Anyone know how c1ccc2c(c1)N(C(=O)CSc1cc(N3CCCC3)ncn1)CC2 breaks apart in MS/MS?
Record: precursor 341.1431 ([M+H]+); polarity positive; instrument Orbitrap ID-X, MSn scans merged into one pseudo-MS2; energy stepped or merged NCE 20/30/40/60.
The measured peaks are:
52.018	3	C3H2N+
55.054	4	C4H7+
67.029	2
79.029	9	C4H3N2+
97.076	2
98.006	2	C4H4NS+
121.076	47
178.043	8	C8H8N3S+
194.074	61	C9H12N3S+
222.069	100	C10H12N3OS+
232.090	20
341.143	17	C18H21N4OS+
